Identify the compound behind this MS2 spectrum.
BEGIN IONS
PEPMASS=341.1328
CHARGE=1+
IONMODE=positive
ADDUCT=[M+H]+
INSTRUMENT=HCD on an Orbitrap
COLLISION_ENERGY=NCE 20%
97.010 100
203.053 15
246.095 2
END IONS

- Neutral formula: C19H20N2O2S
- Give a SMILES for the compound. c1ccc(OCCNCc2ccc(OCc3cccs3)cc2)nc1
